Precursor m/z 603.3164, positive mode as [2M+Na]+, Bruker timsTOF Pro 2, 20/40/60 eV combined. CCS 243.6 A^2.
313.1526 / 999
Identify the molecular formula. C16H22N2O3
